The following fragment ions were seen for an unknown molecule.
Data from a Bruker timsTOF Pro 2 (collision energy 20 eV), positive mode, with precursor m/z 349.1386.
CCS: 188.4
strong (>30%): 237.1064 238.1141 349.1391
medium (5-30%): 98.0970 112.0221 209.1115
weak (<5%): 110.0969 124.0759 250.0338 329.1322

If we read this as [M+H]+, the neutral should be 349.1386 - 1.0073 = 348.1313 Da.
Searched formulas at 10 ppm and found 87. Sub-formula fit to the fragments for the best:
C11H21FN8S2 -0.4 ppm, 100%
C18H21FN2O2S +1.6 ppm, 100%
C10H17FN8O5 +2.1 ppm, 100%
In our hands C18H21FN2O2S and C11H21FN8S2 covered the product ions equally; we went with C18H21FN2O2S (+1.6 ppm, RDBE 9).
Proposed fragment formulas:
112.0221 C5H6NS+, loss of C13H16FNO2
98.0970 C6H12N+, loss of C12H10FNO2S
Substructures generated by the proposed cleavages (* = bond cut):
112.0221 *Cc1nc(C)c(*)s1
98.0970 *N1CCC(C)CC1
Correct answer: c1cc(F)ccc1OCc1nc(C)c(C(=O)N2CCC(C)CC2)s1 with formula C18H21FN2O2S
